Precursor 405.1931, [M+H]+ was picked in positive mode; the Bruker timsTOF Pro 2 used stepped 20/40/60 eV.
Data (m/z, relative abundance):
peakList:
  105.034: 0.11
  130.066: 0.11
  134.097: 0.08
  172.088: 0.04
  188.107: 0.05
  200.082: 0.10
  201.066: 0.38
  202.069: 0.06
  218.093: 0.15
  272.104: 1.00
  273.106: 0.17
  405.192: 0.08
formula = C23H24N4O3
smiles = O=C(CCc1nnc(-c2ccccc2)o1)NCCC(=O)N1CCCc2ccccc21
